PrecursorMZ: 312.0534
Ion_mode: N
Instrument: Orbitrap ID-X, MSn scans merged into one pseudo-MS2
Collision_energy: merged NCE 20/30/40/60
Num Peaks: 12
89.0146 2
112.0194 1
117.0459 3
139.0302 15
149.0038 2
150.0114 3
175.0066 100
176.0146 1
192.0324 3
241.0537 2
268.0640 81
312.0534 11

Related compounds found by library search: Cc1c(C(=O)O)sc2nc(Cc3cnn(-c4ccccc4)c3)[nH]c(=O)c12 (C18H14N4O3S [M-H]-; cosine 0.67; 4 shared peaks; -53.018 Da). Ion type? [M-H]-. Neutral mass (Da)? 313.0618. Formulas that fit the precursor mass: C8H15F4NO5S (-0.1 ppm), C11H13Cl2N7 (-0.9 ppm), C16H12ClN3O2 (-3.6 ppm); 33 CHNOPSFCl formulas within 5 ppm. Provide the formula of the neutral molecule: C16H12ClN3O2. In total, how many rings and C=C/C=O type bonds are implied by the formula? 12. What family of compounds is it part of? Organoheterocyclic compounds > Azoles > Pyrazoles. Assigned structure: n1(-c2ccc(C(=O)O)cc2)ncc(-c2ccc(Cl)cc2)c1N.
